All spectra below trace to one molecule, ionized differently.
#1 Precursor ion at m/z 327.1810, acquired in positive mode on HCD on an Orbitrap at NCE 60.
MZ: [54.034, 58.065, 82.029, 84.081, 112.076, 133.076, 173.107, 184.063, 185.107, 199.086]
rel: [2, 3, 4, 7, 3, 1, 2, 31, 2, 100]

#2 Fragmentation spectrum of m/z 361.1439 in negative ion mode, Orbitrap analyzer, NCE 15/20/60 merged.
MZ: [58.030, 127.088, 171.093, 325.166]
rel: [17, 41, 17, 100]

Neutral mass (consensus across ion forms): 326.1737 from 327.1810 as [M+H]+; 326.1745 from 361.1439 as [M+Cl]-
{"formula": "C18H22N4O2", "fragments": "from the [M+Cl]- precursor, 325.166 C18H21N4O2-; 171.093 C11H11N2-; 127.088 C6H11N2O-; 58.030 C2H4NO-", "smiles": "CCc1cc(NC(=O)N2CCCC(C(N)=O)C2)c2ccccc2n1"}
